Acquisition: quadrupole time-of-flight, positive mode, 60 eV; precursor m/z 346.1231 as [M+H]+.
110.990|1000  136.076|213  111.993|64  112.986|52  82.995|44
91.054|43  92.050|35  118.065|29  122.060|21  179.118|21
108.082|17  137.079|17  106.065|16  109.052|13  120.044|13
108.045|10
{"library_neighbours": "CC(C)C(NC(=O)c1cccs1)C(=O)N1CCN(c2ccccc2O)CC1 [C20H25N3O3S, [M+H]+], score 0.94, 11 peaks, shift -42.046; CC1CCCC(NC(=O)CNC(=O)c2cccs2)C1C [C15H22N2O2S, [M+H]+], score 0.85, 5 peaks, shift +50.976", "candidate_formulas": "C16H24ClNO3S (-2.1 ppm), C17H19N3O3S (+3.2 ppm), C18H12FN7 (+5.8 ppm), C12H17F2N7OS (-7.3 ppm), C17H16FN3O4 (+9.7 ppm); 70 CHNOPSFCl formulas within 10 ppm", "formula": "C17H19N3O3S", "smiles": "O=C(NCC(=O)N1CCN(c2ccccc2O)CC1)c1cccs1"}
